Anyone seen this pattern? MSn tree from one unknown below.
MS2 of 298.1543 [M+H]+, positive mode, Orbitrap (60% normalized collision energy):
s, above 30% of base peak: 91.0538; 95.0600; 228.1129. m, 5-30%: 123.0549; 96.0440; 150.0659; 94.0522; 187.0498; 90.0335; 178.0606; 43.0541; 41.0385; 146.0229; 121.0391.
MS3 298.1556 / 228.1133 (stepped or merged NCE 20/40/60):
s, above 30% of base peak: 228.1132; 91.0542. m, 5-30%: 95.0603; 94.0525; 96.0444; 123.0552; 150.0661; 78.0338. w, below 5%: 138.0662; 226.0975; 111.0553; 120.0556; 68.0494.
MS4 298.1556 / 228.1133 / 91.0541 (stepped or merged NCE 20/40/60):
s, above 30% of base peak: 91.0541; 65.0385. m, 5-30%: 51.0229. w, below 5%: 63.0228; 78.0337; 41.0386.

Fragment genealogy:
C17H20N3O2+, minus C4H6O gives C13H14N3O+, minus C6H7N3O gives C7H7+
Based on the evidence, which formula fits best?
C17H19N3O2
Output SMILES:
CC(C)C(=O)Nc1cc(C(=O)NCc2ccccc2)ccn1
